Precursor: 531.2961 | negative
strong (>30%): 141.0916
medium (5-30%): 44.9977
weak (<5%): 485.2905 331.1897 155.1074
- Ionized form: [M+HCOO]-
- Enter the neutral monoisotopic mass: 486.2981
- Possible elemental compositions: C29H42O6 (-0.5 ppm), C26H43FO7 (-2.8 ppm), C22H47O9P (+4.4 ppm), C23H38N10S (-4.7 ppm); 58 CHNOPSFCl formulas within 5 ppm
- What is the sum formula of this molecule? C29H42O6
- Main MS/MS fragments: 141.0916 C8H13O2-, 44.9977 CHO2-
- Connectivity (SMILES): CC12CCC(=O)C=C1CCC1C2C(O)CC2(C)C1CCC2(O)C(=O)COC(=O)CCC1CCCC1
- State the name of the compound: Hydrocortisone cypionate
- Instrument: Orbitrap ID-X, MSn scans merged into one pseudo-MS2
- CE: stepped or merged NCE 15/20/40/60
